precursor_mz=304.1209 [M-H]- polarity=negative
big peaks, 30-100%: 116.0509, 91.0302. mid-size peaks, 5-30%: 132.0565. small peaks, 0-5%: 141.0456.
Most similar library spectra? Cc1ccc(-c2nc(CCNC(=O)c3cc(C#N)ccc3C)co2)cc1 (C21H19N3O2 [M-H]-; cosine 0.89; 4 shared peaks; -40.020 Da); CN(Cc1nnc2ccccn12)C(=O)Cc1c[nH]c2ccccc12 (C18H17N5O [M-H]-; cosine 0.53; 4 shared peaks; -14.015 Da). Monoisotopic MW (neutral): 305.1277. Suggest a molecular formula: C17H15N5O. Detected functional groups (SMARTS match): amide; benzene ring; pyridine; indole. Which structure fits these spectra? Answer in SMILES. O=C(NCCc1nnc2ccccn12)c1cc2ccccc2[nH]1. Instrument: Bruker timsTOF Pro 2. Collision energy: 60 eV. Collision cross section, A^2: 169.6.
